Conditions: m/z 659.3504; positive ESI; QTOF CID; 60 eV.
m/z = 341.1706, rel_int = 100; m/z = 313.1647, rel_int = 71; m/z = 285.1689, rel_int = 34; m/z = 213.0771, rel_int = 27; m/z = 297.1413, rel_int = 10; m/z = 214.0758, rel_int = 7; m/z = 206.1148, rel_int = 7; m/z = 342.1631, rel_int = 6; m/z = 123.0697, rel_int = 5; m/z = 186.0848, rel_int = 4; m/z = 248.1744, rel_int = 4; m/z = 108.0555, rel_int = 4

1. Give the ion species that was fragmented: [2M+Na]+
2. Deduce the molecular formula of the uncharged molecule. C15H22N6O2
3. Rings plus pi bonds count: 8
4. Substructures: amide, methoxy, pyrazole
5. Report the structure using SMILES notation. COCCC1(C)CN(C(=O)c2nnn(-c3ccn(C)n3)c2C)C1
